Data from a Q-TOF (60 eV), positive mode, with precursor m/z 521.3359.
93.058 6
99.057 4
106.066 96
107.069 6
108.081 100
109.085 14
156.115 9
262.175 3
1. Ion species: [2M+H]+
2. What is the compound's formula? C14H20N4O
3. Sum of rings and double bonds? 7
4. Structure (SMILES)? Cc1ncccc1CN1CCC2C(C1)NC(=O)N2C
